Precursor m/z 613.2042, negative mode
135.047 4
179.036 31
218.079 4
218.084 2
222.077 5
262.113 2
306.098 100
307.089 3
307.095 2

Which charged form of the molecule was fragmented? [2M-H]-. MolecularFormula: C15H17NO6. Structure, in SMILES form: O=C(O)CC1CN(C(=O)c2cccc3c2OCCO3)CCO1. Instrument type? Bruker timsTOF Pro 2. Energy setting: 40 eV. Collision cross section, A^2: 233.4.
